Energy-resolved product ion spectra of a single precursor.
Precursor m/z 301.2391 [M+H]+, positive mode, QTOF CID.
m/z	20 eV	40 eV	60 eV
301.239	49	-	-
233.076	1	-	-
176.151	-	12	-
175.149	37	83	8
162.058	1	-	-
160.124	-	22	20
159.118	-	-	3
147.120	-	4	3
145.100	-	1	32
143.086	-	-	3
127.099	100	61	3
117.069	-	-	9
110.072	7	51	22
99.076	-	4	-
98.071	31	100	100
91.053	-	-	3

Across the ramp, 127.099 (C5H11N4+) is the base peak at the low end and 98.071 (C4H8N3+) at the high end.
Formula: C18H28N4
What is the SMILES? Cc1nnc(CNC(C)(C)c2ccc(C(C)(C)C)cc2)n1C
